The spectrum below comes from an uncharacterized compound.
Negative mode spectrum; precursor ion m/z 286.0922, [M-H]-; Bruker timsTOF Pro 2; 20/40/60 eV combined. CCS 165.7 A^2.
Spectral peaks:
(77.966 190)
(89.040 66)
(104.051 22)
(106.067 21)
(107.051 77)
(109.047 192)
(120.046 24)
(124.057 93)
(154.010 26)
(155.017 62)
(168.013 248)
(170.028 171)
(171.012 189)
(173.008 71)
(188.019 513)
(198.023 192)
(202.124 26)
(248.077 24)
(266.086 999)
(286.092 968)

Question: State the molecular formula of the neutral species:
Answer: C13H18FNO3S
Question: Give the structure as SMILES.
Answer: Cc1ccc(S(=O)(=O)NCC2CCCC2O)c(F)c1
